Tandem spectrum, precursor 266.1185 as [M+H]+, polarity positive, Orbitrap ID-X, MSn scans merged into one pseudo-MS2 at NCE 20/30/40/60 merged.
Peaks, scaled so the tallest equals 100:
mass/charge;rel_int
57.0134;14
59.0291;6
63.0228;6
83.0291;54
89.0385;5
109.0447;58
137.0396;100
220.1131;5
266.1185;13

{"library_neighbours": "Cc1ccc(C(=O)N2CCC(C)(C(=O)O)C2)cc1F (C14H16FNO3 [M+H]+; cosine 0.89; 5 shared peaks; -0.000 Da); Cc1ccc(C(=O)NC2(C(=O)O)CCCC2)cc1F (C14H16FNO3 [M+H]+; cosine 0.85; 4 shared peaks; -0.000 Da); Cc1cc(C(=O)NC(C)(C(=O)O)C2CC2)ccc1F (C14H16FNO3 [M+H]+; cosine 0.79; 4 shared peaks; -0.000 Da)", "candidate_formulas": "C12H18F3NS (+0.1 ppm), C14H16FNO3 (-0.7 ppm), C7H16FN7OS (-3.3 ppm); 9 CHNOPSFCl formulas within 5 ppm", "formula": "C14H16FNO3", "fragments": "220.1131 C13H15FNO+, 137.0396 C8H6FO+, 109.0447 C7H6F+, 89.0385 C7H5+, 63.0228 C5H3+", "groups": "carboxylic acid, amide, benzene ring, pyrrolidine, aryl fluoride", "smiles": "Cc1ccc(C(=O)N2CCC(C)(C(=O)O)C2)c(F)c1"}
